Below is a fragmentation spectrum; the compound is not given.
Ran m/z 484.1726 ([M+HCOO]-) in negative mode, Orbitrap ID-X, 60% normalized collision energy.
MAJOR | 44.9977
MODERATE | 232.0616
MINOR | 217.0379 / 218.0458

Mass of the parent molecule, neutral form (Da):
439.1743
Q: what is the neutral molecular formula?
C23H25N3O6
What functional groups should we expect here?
amide, methoxy, benzene ring
Output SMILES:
c1cc(=O)n(CC(=O)NCc2cccc(OC)c2)nc1-c1cc(OC)c(OC)c(OC)c1
